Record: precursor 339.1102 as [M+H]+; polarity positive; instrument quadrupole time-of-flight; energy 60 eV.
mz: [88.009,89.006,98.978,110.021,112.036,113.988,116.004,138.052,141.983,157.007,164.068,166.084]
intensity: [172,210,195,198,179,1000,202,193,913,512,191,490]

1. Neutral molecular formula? C12H17F3N4O2S
2. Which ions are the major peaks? 166.084 C7H11F3N+, 164.068 C7H9F3N+, 157.007 C5H5N2O2S+, 141.983 C4H2N2O2S+, 138.052 C5H7F3N+, 113.988 C3H2N2OS+, 110.021 C3H3F3N+, 98.978 C3HNOS+
3. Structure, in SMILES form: COc1cnc(NC(=O)NCC2CCN(CC(F)(F)F)C2)s1
